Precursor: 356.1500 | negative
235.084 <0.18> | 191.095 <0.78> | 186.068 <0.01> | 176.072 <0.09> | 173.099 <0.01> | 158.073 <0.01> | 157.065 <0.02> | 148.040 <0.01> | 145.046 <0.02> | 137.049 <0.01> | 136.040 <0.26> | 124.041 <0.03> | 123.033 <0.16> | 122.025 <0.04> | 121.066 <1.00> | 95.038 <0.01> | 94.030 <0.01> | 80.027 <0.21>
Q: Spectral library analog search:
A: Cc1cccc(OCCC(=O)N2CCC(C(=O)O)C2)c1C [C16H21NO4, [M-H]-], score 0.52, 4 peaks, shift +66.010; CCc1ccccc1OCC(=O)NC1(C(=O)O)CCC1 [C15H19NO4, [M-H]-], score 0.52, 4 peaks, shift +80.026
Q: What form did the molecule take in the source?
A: [M-H]-
Q: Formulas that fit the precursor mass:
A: C20H23NO5 (-1.0 ppm), C16H19F4N5 (-1.1 ppm), C16H27N3O2S2 (+7.9 ppm); 58 CHNOPSFCl formulas within 10 ppm
Q: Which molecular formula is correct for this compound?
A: C20H23NO5
Q: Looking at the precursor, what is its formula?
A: C20H22NO5-
Q: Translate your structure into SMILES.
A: Cc1ccc(OCc2ccc(C(=O)N3CCCC(C(=O)O)C3)o2)c(C)c1
Q: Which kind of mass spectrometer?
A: Bruker timsTOF Pro 2
Q: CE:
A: 40 eV
Q: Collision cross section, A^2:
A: 196.9
